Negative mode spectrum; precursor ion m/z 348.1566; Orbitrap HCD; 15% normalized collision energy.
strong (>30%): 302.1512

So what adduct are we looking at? [M+HCOO]-. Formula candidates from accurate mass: C16H21N3O3 (+0.3 ppm), C8H23ClFN7O2 (-0.6 ppm), C14H23F2N3S (+1.1 ppm), C12H25F3NO2P (+3.0 ppm), C10H22N7O2P (+3.8 ppm); 11 CHNOPSFCl formulas within 5 ppm. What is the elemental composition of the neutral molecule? C16H21N3O3. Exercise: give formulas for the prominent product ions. 302.1512 C16H20N3O3-. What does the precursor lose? CH2O2 (formic acid from the adduct) to 302.1512. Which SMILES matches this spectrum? CCOc1ccc(CNc2nc(=O)cc(C)[nH]2)cc1OCC.
